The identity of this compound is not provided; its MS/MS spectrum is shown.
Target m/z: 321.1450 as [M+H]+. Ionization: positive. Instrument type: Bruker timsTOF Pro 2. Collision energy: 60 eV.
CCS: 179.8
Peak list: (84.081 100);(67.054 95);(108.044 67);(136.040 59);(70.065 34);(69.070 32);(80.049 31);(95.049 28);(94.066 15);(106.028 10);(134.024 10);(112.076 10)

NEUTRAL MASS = 320.1372
FORMULA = C16H20N2O5
SMILES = N(C(=O)C1CCCCC(=O)N1)c1ccc(O)c(C(=O)OCC)c1
